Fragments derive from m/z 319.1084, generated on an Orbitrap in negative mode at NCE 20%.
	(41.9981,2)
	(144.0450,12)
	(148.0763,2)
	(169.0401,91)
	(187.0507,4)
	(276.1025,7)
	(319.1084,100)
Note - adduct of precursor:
[M-H]-
Monoisotopic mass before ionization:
320.1161
Which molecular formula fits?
C19H16N2O3
Note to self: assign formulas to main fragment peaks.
187.0507 C10H7N2O2-; 169.0401 C10H5N2O-; 144.0450 C9H6NO-
Deduced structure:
c12ccccc1c(=O)[nH]cc2C(=O)NC1c2ccccc2OC1C
